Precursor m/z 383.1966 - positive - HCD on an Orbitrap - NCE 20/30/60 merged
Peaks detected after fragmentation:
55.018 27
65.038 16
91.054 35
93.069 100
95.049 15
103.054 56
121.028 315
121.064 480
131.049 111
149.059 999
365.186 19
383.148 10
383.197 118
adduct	[M+H]+
neutral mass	382.1893
precursor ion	C22H27N2O4+
fragments	149.059 C9H9O2+; 121.064 C8H9O+; 121.028 C7H5O2+
formula	C22H26N2O4
rdbe	11
groups	amide, lactam, benzene ring
smiles	CCOc1ccc(N2CC(CNC(=O)c3ccccc3OCC)CC2=O)cc1
